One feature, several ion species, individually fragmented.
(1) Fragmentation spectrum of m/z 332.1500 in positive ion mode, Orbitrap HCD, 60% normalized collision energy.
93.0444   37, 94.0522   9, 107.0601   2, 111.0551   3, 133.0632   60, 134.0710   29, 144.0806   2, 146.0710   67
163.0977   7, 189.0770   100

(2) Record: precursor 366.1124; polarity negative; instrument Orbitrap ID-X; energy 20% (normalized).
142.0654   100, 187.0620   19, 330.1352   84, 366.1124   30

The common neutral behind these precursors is 331.1427 from 332.1500 as [M+H]+; 331.1430 from 366.1124 as [M+Cl]-.
FORMULA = C19H17N5O
FRAGMENTS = from the [M+Cl]- precursor, 330.1352 C19H16N5O-; 187.0620 C9H7N4O-; 142.0654 C10H8N-
SMILES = O=C(NCCc1nnc2ccccn12)Nc1cccc2ccccc12
